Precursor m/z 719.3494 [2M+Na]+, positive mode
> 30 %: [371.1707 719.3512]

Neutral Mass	348.1798
Formula	C17H24N4O4
Precursor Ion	C34H48N8NaO8+
Instrument	Bruker timsTOF Pro 2
Collision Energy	20 eV
Ccs	289.5
